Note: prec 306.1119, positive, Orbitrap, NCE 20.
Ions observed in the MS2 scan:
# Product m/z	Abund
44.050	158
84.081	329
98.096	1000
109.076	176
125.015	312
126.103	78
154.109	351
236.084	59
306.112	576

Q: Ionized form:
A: [M+H]+
Q: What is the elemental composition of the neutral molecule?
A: C14H16ClN5O
Q: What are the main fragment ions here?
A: 154.109 C6H12N5+, 125.015 C7H6Cl+, 98.096 C6H12N+, 84.081 C5H10N+, 44.050 C2H6N+
Q: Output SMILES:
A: O=C(Cc1cccc(Cl)c1)N1CCCC(c2nn[nH]n2)C1
